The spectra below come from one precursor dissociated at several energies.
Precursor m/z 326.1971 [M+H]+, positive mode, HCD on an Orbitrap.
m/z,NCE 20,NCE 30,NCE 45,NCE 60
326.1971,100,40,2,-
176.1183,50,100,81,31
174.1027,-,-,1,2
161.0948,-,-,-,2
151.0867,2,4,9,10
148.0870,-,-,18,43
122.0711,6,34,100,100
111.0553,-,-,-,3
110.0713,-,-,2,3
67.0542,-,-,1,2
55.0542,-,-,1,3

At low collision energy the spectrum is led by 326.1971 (C18H24N5O+); at high energy, 122.0711 (C6H8N3+) takes over.
- Which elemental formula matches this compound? C18H23N5O
- SMILES: Cc1ccnc(N2CCC(n3nc4c(cc3=O)CCCC4)CC2)n1
